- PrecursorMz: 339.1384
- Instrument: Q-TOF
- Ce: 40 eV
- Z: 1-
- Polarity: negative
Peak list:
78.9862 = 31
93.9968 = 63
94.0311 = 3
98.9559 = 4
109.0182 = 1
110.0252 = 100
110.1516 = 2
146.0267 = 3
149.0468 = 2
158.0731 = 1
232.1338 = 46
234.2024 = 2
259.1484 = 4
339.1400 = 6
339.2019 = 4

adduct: [M-H]-
formula: C16H24N2O4S
smiles: o1c(CNS(C)(=O)=O)ccc1C(=O)NC1CCCC(C2CC2)C1
